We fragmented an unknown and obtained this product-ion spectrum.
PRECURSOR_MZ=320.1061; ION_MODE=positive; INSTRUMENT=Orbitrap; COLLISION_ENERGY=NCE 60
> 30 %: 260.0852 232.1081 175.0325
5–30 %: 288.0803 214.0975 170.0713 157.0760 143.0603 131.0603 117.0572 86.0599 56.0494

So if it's [M+H]+, the molecule itself is 320.1061 - 1.0073 = 319.0988 Da.
Formula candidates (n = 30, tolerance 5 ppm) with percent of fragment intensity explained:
C15H17N3O3S -0.7 ppm, 100%
C7H19ClFN7O2S -1.6 ppm, 65%
C10H18ClN7OS +1.9 ppm, 62%
C9H18N7O2PS +2.5 ppm, 97%
C8H20ClFN5O3P +3.7 ppm, 79%
Highest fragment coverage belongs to C15H17N3O3S, which deviates by -0.7 ppm and has RDBE 9.
Here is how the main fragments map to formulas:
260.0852 C13H14N3OS+, loss of C2H4O2
214.0975 C12H12N3O+, loss of C3H6O2S
175.0325 C9H7N2S+, loss of C6H11NO3
170.0713 C10H8N3+, loss of C5H10O3S
56.0494 C3H6N+, loss of C12H12N2O3S
Structural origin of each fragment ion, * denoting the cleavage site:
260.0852 *CSc1nc(N2CCOCC2)c2ccccc2n1
214.0975 *c1nc(N2CCOCC2)c2ccccc2n1
175.0325 *CSc1nc(*)c2ccccc2n1
Candidate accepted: COC(=O)CSc1nc(N2CCOCC2)c2ccccc2n1, C15H17N3O3S.
